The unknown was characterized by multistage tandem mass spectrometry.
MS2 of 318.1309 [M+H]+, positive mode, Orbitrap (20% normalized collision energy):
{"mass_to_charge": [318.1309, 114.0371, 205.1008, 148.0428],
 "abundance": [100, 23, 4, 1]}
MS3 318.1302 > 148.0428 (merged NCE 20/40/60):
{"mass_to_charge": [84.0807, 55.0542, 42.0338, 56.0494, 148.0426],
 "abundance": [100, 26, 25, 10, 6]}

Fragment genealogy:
C13H24N3O2S2+ -(C8H14N2S)-> C5H10NO2S+
What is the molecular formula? C13H23N3O2S2. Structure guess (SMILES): Cc1nc(C)c(C(C)N(C)S(=O)(=O)N2CCCCC2)s1.
